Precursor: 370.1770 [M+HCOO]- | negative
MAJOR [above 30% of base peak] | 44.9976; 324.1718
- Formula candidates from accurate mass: C19H23N3O2 (-0.7 ppm), C12H23N9S (-2.8 ppm), C14H26F3N3S (-3.6 ppm), C16H24FN3O3 (-4.2 ppm); 13 CHNOPSFCl formulas within 5 ppm
- Which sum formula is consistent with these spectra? C19H23N3O2
- Precursor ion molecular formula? C20H24N3O4-
- Which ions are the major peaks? 324.1718 C19H22N3O2-
- Proposed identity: N-BENZYL-6-OXO-1-[2-(PYRROLIDIN-1-YL)ETHYL]-1,6-DIHYDROPYRIDINE-3-CARBOXAMIDE
- Enter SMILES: O=C(NCc1ccccc1)c1ccc(=O)n(CCN2CCCC2)c1
- Instrument: Orbitrap ID-X
- Energy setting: NCE 20
